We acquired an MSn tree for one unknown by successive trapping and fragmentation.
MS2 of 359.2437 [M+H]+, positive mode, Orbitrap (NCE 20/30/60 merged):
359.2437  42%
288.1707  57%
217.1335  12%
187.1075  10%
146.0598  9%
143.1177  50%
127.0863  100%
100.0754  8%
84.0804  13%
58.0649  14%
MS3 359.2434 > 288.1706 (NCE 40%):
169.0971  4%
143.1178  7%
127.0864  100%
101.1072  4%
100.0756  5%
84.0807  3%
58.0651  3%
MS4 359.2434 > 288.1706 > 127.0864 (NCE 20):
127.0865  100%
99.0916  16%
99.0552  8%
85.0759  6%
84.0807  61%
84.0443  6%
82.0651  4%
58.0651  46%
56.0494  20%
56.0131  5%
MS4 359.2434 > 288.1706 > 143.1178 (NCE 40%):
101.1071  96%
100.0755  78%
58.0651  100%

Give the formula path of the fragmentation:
C20H31N4O2+ -(C4H9N)-> C16H22N3O2+ -(C10H11NO)-> C6H11N2O+
C20H31N4O2+ -(C4H9N)-> C16H22N3O2+ -(C9H7NO)-> C7H15N2O+
FORMULA	C20H30N4O2
SMILES	CC(=O)N1CCCN(C(=O)NCC(c2ccccc2)N2CCCC2)CC1
